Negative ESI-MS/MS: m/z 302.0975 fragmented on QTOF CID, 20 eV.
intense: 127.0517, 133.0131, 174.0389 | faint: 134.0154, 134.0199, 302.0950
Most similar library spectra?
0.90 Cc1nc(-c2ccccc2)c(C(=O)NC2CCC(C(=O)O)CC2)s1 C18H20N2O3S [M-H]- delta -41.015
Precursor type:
[M-H]-
What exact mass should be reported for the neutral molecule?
303.1041
Best-fit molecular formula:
C15H17N3O2S
Identify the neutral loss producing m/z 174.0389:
C5H8N2O2
Sum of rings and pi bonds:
9
Which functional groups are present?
amide; benzene ring; thiazole
Structure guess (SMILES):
CC(=O)NCCNC(=O)c1sc(C)nc1-c1ccccc1
